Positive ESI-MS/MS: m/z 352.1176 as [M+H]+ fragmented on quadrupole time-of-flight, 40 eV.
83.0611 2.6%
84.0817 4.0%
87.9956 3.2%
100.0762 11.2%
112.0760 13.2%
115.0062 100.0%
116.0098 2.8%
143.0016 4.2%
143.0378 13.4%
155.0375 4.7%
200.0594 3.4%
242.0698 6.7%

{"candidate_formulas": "C15H18ClN5O3 (+1.4 ppm), C12H21F4NO4S (-6.9 ppm), C21H15F2NO2 (+9.2 ppm); 88 CHNOPSFCl formulas within 10 ppm", "formula": "C15H18ClN5O3", "precursor_ion": "C15H19ClN5O3+", "smiles": "C1(C)CN(C(=O)Cn2cc(Cl)cn2)CC(c2nc(C3CC3)no2)O1"}
